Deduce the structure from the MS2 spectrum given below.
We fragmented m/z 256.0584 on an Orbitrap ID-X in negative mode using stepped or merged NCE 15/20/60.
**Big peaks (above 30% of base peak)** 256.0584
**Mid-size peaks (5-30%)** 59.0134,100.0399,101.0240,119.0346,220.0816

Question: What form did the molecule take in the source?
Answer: [M+Cl]-
Question: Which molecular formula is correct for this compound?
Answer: C8H15NO6
Question: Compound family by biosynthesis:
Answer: Carbohydrates > Aminosugars and aminoglycosides
Question: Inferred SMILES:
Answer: CC(=O)NC1C(O)OC(CO)C(O)C1O
